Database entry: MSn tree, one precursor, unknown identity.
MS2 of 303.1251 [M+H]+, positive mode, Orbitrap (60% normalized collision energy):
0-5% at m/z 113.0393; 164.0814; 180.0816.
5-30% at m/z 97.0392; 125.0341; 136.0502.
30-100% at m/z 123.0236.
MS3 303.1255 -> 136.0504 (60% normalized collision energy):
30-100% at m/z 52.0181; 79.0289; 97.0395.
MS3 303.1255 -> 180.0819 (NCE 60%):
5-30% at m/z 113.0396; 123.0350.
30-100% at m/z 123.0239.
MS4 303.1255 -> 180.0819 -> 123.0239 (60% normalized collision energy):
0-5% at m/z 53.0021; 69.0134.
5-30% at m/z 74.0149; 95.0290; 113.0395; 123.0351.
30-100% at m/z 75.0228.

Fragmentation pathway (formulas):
C15H16FN4O2+ -(C9H10FNO)-> C6H6N3O+
C15H16FN4O2+ -(C5H5N3O)-> C10H11FNO+ -(C3H7N)-> C7H4FO+
Which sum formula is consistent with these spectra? C15H15FN4O2
SMILES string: O=C(NCCCNC(=O)c1ccccc1F)c1cnccn1
